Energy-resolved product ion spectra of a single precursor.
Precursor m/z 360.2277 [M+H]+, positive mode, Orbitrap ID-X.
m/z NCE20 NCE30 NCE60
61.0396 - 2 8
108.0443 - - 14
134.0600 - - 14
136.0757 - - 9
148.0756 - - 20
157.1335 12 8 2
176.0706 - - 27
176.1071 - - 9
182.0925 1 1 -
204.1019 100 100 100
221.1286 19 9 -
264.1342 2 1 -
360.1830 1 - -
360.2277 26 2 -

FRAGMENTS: 221.1286 C12H17N2O2+; 204.1019 C12H14NO2+; 176.0706 C10H10NO2+; 157.1335 C8H17N2O+; 148.0756 C9H10NO+; 134.0600 C8H8NO+; 108.0443 C6H6NO+
FORMULA: C20H29N3O3
SMILES: C1C(NC(=O)NC2CCCCC2C)CC(=O)N1c1ccc(OCC)cc1
